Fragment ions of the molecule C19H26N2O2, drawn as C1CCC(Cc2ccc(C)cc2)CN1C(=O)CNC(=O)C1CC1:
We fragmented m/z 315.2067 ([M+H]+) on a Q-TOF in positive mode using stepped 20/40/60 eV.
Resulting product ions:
# Major
190.1598 [C13H20N+]
# Moderate
69.0336 [C4H5O+] 105.0703 [C8H9+] 131.0862 [C10H11+]
# Minor
98.0604 [C5H8NO+] 119.0862 [C9H11+] 126.0555 [C6H8NO2+] 247.1812 [C15H23N2O+]
